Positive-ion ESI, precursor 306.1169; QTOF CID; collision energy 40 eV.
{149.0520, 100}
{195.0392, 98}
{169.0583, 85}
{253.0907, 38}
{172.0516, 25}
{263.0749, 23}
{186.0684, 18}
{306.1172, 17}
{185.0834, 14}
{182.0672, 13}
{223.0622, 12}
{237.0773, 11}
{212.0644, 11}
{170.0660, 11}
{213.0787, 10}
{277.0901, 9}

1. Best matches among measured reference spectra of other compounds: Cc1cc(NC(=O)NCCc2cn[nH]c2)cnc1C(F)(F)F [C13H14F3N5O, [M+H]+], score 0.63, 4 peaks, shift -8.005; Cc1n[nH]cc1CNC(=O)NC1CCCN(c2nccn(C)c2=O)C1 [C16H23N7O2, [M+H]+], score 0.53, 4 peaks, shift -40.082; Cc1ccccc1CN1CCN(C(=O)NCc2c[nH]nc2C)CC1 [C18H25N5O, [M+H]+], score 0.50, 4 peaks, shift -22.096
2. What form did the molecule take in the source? [M+H]+
3. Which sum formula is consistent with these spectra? C14H13F2N5O
4. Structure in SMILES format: N#CC1CNCC1NC(=O)c1c(C(F)F)nc2ccccn12
